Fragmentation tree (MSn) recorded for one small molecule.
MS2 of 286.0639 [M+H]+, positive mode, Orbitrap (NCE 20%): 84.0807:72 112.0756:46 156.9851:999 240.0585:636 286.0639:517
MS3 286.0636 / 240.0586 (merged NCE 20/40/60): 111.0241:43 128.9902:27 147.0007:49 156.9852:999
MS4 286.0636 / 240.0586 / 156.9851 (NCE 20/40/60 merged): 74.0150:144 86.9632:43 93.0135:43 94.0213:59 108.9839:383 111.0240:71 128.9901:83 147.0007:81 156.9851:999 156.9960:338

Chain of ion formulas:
C13H14ClFNO3+, minus CH2O2 gives C12H12ClFNO+, minus C5H9N gives C7H3ClFO+
1. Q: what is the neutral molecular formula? C13H13ClFNO3
2. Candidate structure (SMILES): CC1(C(=O)O)CCN(C(=O)c2ccc(Cl)cc2F)C1
3. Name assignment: 1-(4-chloro-2-fluorobenzoyl)-3-methylpyrrolidine-3-carboxylic acid
